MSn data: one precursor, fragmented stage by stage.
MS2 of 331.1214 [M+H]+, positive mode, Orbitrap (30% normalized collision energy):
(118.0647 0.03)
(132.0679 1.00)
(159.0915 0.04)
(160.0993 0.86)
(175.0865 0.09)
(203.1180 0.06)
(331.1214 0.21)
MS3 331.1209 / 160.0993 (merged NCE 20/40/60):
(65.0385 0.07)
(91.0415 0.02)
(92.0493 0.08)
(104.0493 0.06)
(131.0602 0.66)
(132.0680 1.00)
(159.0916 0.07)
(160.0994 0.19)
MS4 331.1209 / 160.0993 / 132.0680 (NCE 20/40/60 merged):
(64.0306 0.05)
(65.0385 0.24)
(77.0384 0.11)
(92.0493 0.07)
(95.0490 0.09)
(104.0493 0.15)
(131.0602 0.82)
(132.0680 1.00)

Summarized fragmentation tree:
C18H20ClN2O2+, minus C8H8ClO2 gives C10H12N2+, minus C2H4 gives C8H8N2+
Formula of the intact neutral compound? C18H19ClN2O2
Enter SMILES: CCOCCn1c(COc2ccc(Cl)cc2)nc2ccccc21
